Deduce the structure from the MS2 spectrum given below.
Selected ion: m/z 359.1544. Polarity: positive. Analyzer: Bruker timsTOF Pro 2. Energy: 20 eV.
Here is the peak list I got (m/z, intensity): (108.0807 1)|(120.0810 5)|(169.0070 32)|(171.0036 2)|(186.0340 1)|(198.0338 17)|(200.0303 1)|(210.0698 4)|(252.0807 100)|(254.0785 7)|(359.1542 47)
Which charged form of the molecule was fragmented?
[M+H]+
Mass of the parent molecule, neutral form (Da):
358.1463
What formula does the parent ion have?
C18H23N4O2S+
Main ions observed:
252.0807 C11H14N3O2S+, 169.0070 C6H5N2O2S+, 120.0810 C8H10N+
Assign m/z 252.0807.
C11H14N3O2S+
What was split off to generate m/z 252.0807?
C7H9N
What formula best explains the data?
C18H22N4O2S
Ring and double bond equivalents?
10
Which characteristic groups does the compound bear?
amide; aniline nitrogen; benzene ring; piperidine; thiazole
Inferred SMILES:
CC(=O)Nc1nc(C(=O)N2CCC(N(C)c3ccccc3)CC2)cs1
What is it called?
N-(4-{4-[methyl(phenyl)amino]piperidine-1-carbonyl}-1,3-thiazol-2-yl)acetamide
